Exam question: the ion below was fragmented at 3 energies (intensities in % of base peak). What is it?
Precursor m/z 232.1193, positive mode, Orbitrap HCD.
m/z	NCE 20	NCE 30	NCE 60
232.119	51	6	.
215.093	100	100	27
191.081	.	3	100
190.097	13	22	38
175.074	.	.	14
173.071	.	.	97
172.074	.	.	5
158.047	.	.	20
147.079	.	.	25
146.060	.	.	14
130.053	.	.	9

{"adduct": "[M+H]+", "fragments": "215.093 C11H11N4O+; 173.071 C10H9N2O+; 158.047 C9H6N2O+", "formula": "C11H13N5O", "name": "MPO-IN-28", "smiles": "COc1ccc2c(C)nc(N=C(N)N)nc2c1"}
